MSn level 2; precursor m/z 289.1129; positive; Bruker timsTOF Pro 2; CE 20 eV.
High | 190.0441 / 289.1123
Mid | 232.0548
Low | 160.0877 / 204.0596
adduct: [M+H]+
neutral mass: 288.1045
candidate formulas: C10H19ClF2N2O3 (+1.4 ppm), C19H13FN2 (-2.3 ppm), C14H16N4OS (+4.0 ppm); 36 CHNOPSFCl formulas within 10 ppm
formula: C14H16N4OS
fragments: 232.0548 C11H10N3OS+; 204.0596 C10H10N3S+; 190.0441 C9H8N3S+; 160.0877 C9H10N3+
groups: amide, thioether, benzene ring, pyrimidine
name: 2-{[(4-aminoquinazolin-2-yl)methyl]sulfanyl}-N-(prop-2-en-1-yl)acetamide
smiles: C=CCNC(=O)CSCc1nc(N)c2ccccc2n1
